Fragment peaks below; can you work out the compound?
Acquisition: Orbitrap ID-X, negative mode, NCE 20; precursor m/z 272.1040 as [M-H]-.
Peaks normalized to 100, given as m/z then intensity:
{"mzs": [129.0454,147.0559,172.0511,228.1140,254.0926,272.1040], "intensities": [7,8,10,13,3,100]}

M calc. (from [M-H]-): 272.1040 + 1.0073 = 273.1113 Da
At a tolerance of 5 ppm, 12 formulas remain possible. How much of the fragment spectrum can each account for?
C14H15N3O3 -0.2 ppm, 100%
C6H17ClFN7O2 -1.3 ppm, 82%
C7H21ClN5O2P -3.2 ppm, 68%
C8H16N7O2P +3.5 ppm, 61%
Note: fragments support C14H15N3O3 best. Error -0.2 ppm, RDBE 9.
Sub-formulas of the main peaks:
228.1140 C13H14N3O-, loss of carbon dioxide (CO2)
172.0511 C9H6N3O-, loss of C5H8O2
129.0454 C8H5N2-, loss of C6H9NO3
Assign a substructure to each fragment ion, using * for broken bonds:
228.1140 *CCCCNC(=O)c1ccc2nccnc2c1
172.0511 *NC(=O)c1ccc2nccnc2c1
129.0454 *c1ccc2nccnc2c1
Our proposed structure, O=C(O)CCCCNC(=O)c1ccc2nccnc2c1, matches the formula C14H15N3O3.
